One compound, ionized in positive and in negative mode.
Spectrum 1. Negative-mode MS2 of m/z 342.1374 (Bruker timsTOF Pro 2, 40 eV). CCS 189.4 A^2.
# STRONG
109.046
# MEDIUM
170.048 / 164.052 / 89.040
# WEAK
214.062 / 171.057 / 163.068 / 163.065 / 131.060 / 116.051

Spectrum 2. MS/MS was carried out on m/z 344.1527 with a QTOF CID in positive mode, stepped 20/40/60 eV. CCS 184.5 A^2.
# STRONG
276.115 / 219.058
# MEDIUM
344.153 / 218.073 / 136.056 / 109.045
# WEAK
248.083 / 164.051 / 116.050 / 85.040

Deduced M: 343.1447 from 342.1374 as [M-H]-, 343.1454 from 344.1527 as [M+H]+.
formula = C17H18FN5O2
fragments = from the [M-H]- precursor, 163.068 C9H8FN2-, 109.046 C7H6F-, 89.040 C7H5-
smiles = Cc1ccc(F)c(-n2cc(O)c(C(=O)NCCCn3ccnc3)n2)c1
